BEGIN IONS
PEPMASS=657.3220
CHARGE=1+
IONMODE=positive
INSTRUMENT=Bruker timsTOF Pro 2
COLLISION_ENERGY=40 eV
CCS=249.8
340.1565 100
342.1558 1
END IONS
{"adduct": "[2M+Na]+", "formula": "C15H27NO4S", "fragments": "340.1565 C15H27NNaO4S+"}
